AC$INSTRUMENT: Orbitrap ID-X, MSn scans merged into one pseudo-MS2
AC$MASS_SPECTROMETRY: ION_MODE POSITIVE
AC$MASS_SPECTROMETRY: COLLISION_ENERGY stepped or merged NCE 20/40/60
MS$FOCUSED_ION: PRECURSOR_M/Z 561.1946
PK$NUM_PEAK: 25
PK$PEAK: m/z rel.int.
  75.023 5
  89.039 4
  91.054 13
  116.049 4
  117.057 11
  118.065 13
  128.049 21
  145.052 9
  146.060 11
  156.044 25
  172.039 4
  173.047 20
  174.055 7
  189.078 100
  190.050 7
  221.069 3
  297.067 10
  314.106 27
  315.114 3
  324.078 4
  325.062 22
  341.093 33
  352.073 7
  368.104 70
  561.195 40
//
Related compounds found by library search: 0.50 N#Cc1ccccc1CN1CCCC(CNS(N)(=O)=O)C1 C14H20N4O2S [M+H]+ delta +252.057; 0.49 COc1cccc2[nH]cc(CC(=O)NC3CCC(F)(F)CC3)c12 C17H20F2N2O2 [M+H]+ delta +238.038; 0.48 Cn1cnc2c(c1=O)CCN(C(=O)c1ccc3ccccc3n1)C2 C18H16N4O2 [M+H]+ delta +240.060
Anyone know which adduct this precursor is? [M+H]+
Formula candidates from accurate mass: C21H37FN2O10S2 (-0.1 ppm), C30H26F2N4O5 (+0.4 ppm), C18H38ClN8O4PS2 (-1.8 ppm), C18H37N6O8PS2 (+3.8 ppm); 311 CHNOPSFCl formulas within 5 ppm
Which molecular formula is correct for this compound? C30H26F2N4O5
Class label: Anilides
Structure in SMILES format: CCOc1cn(-c2ccc(F)cc2C)nc1C(=O)Nc1ccc(Oc2ccnc3cc(OC)c(OC)cc23)c(F)c1
